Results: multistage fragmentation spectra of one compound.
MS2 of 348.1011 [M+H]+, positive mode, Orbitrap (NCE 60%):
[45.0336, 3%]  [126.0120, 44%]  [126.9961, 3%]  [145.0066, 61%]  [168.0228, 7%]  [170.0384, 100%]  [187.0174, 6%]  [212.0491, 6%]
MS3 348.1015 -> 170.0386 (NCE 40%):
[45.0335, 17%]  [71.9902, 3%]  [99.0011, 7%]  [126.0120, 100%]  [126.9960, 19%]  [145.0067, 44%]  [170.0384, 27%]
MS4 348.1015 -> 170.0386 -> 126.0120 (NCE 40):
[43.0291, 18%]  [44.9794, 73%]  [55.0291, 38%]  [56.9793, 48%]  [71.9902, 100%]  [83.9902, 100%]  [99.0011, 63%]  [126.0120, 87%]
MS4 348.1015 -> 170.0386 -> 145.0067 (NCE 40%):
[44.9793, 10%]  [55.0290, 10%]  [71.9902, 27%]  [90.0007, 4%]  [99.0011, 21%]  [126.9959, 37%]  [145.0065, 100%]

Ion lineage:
C16H18N3O4S+ -(C10H10O3)-> C6H8N3OS+ -(C2H4O)-> C4H4N3S+
Formula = C16H17N3O4S
Name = N-[4-(8-methoxy-2,3,4,5-tetrahydro-1,4-benzoxazepine-4-carbonyl)-1,3-thiazol-2-yl]acetamide
Smiles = COc1ccc2c(c1)OCCN(C(=O)c1csc(NC(C)=O)n1)C2
